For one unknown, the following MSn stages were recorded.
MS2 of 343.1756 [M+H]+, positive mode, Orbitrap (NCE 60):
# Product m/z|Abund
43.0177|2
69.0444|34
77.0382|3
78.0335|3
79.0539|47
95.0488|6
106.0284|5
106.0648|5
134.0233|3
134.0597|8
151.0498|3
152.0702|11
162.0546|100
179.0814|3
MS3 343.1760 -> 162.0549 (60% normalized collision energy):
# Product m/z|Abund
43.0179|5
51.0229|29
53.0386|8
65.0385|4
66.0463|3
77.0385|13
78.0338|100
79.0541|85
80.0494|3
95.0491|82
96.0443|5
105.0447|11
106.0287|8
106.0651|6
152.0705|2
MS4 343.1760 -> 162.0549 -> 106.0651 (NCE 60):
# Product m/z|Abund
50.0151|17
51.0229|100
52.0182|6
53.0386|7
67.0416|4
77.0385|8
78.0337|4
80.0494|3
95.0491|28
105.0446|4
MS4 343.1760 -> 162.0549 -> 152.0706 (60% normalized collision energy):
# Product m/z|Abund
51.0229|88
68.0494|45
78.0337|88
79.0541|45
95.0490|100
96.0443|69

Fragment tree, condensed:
C18H23N4O3+ -(C9H15N3O)-> C9H8NO2+ -(C2O2)-> C7H8N+
1. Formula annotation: C18H22N4O3
2. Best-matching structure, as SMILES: O=C(NC1CC(Cn2cccn2)CC1O)c1cnc2c(c1)CCCO2
